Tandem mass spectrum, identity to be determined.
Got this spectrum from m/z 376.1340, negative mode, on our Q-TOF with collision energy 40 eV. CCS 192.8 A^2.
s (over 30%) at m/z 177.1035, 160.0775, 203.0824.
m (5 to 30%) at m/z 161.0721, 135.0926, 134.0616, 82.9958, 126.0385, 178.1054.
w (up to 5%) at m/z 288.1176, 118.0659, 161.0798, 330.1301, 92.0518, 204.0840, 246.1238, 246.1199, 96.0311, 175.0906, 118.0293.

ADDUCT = [M+HCOO]-
FORMULA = C17H21N3O2S
GROUPS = amide, urea, benzene ring, thiophene
SMILES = CC(=O)Nc1cccc(C(C)NC(=O)NC(C)c2cccs2)c1
